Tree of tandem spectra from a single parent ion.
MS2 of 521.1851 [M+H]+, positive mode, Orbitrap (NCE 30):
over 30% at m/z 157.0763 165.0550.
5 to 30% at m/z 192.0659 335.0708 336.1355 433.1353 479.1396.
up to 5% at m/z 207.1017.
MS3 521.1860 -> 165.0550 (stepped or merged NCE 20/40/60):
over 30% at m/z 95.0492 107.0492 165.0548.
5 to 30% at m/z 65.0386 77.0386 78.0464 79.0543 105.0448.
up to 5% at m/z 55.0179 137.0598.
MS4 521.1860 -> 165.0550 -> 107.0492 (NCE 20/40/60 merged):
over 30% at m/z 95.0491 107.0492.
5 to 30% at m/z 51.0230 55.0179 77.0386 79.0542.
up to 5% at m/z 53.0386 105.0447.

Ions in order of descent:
C27H29N4O5S+ -(C18H20N4O2S)-> C9H9O3+ -(C2H2O2)-> C7H7O+
Q: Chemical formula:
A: C27H28N4O5S
Q: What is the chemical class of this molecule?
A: Azoles / Pyrazoles
Q: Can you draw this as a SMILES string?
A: CC(C)OC(=O)COc1cccc(CN(Cc2ccc(-n3cccn3)cc2)S(=O)(=O)c2cccnc2)c1
Q: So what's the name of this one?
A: Taprenepag isopropyl
